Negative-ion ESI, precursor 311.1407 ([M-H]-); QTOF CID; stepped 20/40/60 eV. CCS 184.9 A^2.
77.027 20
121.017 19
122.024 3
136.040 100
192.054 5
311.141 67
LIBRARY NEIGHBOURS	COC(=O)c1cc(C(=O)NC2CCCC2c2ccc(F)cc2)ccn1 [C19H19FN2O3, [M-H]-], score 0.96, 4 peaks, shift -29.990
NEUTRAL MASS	312.1474
CANDIDATE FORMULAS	C12H26Cl2N4O (-1.3 ppm), C15H21FN2O4 (-1.8 ppm), C18H20N2O3 (+1.9 ppm), C15H24ClF3O (+3.8 ppm), C8H21FN8O2S (-4.0 ppm); 37 CHNOPSFCl formulas within 10 ppm
FORMULA	C18H20N2O3
FRAGMENTS	192.054 C9H8N2O3-, 136.040 C7H6NO2-, 122.024 C6H4NO2-, 121.017 C6H3NO2-, 77.027 C5H3N-
SMILES	C(=O)(NCC(C)c1cccc(C)c1)c1ccnc(C(=O)OC)c1
